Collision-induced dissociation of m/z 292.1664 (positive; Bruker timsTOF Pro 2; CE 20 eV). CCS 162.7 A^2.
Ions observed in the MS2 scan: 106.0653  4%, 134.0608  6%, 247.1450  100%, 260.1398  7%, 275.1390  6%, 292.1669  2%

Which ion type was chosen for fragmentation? [M+H]+. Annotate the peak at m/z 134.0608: C8H8NO+. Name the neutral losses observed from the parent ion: CH4O (methanol) to 260.1398; CH3NO (formamide (or NH3 + CO)) to 247.1450. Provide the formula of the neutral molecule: C15H21N3O3. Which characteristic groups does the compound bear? amide; methoxy; pyridine; pyrrolidine. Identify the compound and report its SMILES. CCc1cccnc1C(=O)N1CCCC1(COC)C(N)=O. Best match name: 1-(3-ethylpyridine-2-carbonyl)-2-(methoxymethyl)pyrrolidine-2-carboxamide.
